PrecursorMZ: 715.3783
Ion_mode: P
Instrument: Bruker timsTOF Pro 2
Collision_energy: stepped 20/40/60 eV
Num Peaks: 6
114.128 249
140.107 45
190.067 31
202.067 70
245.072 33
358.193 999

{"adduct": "[2M+H]+", "formula": "C20H24FN3O2", "fragments": "358.193 C20H25FN3O2+; 202.067 C12H9FNO+; 114.128 C7H16N+", "rdbe": "10", "smiles": "CC1CCCN(C(=O)NCc2ccc(Oc3cccnc3)c(F)c2)CC1"}
